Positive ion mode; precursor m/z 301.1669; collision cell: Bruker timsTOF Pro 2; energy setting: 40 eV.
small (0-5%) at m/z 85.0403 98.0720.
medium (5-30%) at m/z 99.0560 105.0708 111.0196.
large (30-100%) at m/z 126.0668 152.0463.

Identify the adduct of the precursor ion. [M+H]+. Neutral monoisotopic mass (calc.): 300.1586. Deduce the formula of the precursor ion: C16H21N4O2+. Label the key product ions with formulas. 152.0463 C6H6N3O2+; 126.0668 C5H8N3O+; 105.0708 C8H9+; 99.0560 C4H7N2O+; 98.0720 C4H8N3+. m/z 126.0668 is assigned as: C5H8N3O+. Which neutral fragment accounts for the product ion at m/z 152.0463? C10H15N. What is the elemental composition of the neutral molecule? C16H20N4O2. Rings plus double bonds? 9. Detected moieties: methoxy, urea, benzene ring, pyrimidine. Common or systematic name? 3-(4-methoxypyrimidin-5-yl)-1-[2-(3-methylphenyl)propyl]urea. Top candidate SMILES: COc1ncncc1NC(=O)NCC(C)c1cccc(C)c1.
